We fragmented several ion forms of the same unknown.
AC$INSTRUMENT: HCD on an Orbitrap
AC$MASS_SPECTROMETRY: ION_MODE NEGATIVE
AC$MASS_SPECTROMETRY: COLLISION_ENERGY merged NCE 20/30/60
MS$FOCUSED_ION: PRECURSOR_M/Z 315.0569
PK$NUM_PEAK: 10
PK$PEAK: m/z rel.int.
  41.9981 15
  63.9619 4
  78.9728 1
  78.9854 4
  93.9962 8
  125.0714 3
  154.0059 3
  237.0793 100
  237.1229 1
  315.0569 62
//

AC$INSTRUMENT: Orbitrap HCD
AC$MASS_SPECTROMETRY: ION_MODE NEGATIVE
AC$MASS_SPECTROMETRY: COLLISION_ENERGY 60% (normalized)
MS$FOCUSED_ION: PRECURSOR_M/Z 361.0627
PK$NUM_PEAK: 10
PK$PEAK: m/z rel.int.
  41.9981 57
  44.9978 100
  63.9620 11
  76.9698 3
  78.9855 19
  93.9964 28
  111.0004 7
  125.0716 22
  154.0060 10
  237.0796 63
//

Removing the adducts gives 316.0642 from 315.0569 as [M-H]-; 316.0645 from 361.0627 as [M+HCOO]-.
{"formula": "C13H17ClN2O3S", "fragments": "from the [M+HCOO]- precursor, 237.0796 C12H14ClN2O-; 125.0716 C6H9N2O-; 93.9964 CH4NO2S-; 78.9855 CH3O2S-; 41.9981 CNO-", "smiles": "CS(=O)(=O)N1CCCC(NC(=O)c2cccc(Cl)c2)C1"}
